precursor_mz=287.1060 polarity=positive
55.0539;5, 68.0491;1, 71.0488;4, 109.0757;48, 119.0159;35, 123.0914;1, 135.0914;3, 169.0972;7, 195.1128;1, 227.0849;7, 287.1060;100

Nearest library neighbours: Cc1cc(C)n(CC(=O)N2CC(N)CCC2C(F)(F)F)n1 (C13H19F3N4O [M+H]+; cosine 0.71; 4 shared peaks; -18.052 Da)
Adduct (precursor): [M+H]+
Possible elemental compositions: C12H18N2O4S (0.0 ppm), C15H15ClN4 (+0.7 ppm), C15H14F4O (+2.3 ppm), C13H14N6S (-4.7 ppm), C13H19FN2S2 (+4.7 ppm); 19 CHNOPSFCl formulas within 5 ppm
Which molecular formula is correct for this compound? C12H18N2O4S
What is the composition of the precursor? C12H19N2O4S+
Major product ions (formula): 227.0849 C10H15N2O2S+; 169.0972 C8H13N2O2+; 135.0914 C8H11N2+; 119.0159 C4H7O2S+; 109.0757 C6H9N2+; 55.0539 C4H7+
Which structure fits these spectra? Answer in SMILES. Cc1nn(C2CCS(=O)(=O)C2)c(C)c1CCC(=O)O
Instrument: Orbitrap ID-X
Energy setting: stepped or merged NCE 15/20/60
